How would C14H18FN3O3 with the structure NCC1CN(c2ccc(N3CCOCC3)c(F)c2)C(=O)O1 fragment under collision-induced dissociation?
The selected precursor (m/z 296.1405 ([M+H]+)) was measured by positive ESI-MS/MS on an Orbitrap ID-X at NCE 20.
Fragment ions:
56.0494;12.7,195.0926;6.3,196.1004;7.8,209.1084;6.7,223.1241;2.1,235.1240;5.4,241.0981;11.4,296.1402;100.0
